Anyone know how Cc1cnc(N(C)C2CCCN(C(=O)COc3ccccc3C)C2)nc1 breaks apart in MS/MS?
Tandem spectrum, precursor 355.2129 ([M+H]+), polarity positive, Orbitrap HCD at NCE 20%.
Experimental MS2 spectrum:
Abundant (>30%):
355.213 [C20H27N4O2+]
Less abundant (5-30%):
84.081 [C5H10N+],232.133 [C14H18NO2+]
Low abundance (<5%):
204.138 [C13H18NO+]
